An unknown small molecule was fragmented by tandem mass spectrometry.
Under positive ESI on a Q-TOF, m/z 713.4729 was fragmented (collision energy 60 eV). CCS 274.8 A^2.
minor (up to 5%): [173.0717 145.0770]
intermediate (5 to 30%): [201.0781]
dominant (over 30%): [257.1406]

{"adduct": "[2M+H]+", "formula": "C19H28N6O", "smiles": "CN1CCN(C(=O)c2ccc(NCc3cn(C(C)(C)C)nn3)cc2)CC1"}
